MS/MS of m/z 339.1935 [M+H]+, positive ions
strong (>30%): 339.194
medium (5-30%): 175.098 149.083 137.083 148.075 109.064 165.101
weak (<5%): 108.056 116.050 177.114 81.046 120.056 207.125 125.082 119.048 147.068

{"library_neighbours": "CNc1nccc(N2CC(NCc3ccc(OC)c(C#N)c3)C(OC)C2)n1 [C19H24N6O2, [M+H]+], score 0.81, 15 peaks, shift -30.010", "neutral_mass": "338.1855", "formula": "C18H22N6O", "fragments": "175.098 C9H11N4+; 149.083 C7H9N4+; 137.083 C6H9N4+; 116.050 C8H6N+; 108.056 C5H6N3+", "smiles": "N#Cc1ccc(CNC2CN(c3ccnc(NC)n3)CC2OC)cc1", "instrument": "Bruker timsTOF Pro 2", "collision_energy": "stepped 20/40/60 eV", "ccs": "194.8"}
